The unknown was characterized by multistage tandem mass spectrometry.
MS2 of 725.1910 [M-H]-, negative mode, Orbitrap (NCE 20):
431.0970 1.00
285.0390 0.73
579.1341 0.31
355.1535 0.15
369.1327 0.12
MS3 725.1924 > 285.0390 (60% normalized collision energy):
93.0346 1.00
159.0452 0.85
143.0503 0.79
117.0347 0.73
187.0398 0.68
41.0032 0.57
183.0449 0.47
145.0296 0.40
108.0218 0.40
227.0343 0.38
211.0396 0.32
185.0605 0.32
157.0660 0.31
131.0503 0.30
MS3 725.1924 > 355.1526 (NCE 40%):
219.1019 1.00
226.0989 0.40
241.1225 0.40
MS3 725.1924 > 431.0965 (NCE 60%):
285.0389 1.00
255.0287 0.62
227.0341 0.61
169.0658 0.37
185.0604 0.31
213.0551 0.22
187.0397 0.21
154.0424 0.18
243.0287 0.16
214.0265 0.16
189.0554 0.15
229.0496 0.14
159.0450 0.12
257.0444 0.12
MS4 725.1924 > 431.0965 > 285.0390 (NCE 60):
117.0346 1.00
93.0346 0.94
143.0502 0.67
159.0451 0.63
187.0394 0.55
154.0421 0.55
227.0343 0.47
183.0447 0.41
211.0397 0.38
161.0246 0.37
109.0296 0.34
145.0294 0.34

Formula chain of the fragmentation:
C32H37O19- -(C17H28O13)-> C15H9O6-
C32H37O19- -(C11H18O9)-> C21H19O10- -(C6H10O4)-> C15H9O6-
Formula	C32H38O19
Class	Phenylpropanoids and polyketides > Flavonoids > Flavonoid glycosides
Smiles	CC1OC(Oc2cc(O)c3c(=O)c(OC4OC(CO)C(OC5OC(CO)C(O)C(O)C5O)C4O)c(-c4ccc(O)cc4)oc3c2)C(O)C(O)C1O
